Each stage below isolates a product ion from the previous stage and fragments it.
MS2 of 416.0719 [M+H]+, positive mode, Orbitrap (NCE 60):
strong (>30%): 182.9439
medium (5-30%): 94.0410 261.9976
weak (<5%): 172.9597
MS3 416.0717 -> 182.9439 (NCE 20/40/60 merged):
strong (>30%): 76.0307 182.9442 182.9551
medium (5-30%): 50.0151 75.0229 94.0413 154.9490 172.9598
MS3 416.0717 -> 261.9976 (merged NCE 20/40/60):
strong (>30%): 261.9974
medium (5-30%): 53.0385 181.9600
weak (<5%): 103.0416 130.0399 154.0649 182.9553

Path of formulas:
C18H19BrN5O2+ -(C11H15N5O)-> C7H4BrO+
C18H19BrN5O2+ -(C7H10N2O2)-> C11H9BrN3+
1. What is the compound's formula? C18H18BrN5O2
2. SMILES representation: CCCc1cc(=O)nc(-n2nc(C)cc2NC(=O)c2ccccc2Br)[nH]1
